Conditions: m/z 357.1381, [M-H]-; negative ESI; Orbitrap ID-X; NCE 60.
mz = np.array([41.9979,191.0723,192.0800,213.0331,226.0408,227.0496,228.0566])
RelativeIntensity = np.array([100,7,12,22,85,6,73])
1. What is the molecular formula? C20H23ClN2O2
2. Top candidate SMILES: CC(C(=O)NC(CO)C(C)C)c1ccc2c(c1)[nH]c1ccc(Cl)cc12
